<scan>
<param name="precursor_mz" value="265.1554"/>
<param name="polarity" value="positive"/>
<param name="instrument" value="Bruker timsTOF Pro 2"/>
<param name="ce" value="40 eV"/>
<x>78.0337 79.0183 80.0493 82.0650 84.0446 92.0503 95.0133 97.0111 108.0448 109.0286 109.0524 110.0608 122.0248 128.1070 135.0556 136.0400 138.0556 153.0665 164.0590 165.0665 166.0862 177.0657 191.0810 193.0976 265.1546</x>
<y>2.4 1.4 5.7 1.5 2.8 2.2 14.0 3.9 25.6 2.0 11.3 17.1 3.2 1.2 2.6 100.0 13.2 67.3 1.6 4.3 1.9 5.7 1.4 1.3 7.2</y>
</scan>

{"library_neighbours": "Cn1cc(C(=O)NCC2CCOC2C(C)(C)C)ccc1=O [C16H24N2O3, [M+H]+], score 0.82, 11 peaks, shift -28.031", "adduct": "[M+H]+", "formula": "C14H20N2O3", "fragments": "153.0665 C7H9N2O2+, 136.0400 C7H6NO2+, 108.0448 C6H6NO+", "smiles": "C(CC)(NC(=O)c1ccc(=O)n(C)c1)C1CCCO1"}
